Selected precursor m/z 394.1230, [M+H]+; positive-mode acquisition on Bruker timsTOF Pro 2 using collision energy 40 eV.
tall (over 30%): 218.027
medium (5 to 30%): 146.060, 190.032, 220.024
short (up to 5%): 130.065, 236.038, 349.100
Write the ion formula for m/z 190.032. C10H8NOS+. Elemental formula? C21H19N3O3S. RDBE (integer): 14. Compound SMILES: COc1ccc(-c2nc(C(=O)N3Cc4ccccc4CC3C(N)=O)cs2)cc1.
